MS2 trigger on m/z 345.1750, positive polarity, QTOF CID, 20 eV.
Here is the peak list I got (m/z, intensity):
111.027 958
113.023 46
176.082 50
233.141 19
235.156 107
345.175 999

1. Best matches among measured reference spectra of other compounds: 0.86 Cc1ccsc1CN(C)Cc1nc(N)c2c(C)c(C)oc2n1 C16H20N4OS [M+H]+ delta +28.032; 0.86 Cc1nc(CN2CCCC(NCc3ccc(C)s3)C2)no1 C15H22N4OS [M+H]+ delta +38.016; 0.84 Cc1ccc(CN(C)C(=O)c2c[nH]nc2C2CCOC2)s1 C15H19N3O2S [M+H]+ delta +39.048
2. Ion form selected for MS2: [M+H]+
3. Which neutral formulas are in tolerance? C13H27F2N2O4P (+0.2 ppm), C15H25FN4O2S (-1.5 ppm), C18H30ClO2P (+1.5 ppm), C18H24N4OS (+1.9 ppm), C20H25ClN2O (+6.3 ppm); 49 CHNOPSFCl formulas within 10 ppm
4. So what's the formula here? C18H24N4OS
5. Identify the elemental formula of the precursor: C18H25N4OS+
6. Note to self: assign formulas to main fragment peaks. 235.156 C12H19N4O+, 176.082 C9H10N3O+, 111.027 C6H7S+
7. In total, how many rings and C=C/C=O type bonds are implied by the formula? 9
8. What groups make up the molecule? amide; pyrrolidine; thiophene
9. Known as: N-[(3-methylthiophen-2-yl)methyl]-N-(propan-2-yl)-6-(pyrrolidin-1-yl)pyridazine-3-carboxamide
10. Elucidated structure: Cc1ccsc1CN(C(=O)c1ccc(N2CCCC2)nn1)C(C)C
